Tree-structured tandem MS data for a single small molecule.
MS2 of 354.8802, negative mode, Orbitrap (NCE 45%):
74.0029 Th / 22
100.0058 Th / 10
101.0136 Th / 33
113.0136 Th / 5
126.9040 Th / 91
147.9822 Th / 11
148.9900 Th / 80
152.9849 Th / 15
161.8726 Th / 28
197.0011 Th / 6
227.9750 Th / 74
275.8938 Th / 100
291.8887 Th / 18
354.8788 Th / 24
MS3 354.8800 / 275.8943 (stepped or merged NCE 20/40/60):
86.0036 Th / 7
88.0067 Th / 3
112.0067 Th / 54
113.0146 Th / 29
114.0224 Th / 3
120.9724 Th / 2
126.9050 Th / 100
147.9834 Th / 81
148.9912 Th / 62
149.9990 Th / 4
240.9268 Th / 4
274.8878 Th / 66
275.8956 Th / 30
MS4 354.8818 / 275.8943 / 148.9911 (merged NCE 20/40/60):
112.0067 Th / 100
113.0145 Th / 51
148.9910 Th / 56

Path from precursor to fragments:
C8H5ClIN2O2S-, minus CH3O2S gives C7H2ClIN2-, minus I gives C7H2ClN2-
Question: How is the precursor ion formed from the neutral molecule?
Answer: [M-H]-
Question: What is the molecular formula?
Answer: C8H6ClIN2O2S
Question: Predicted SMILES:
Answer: c1(Cl)cc2[nH]c(S(C)(=O)=O)nc2cc1I
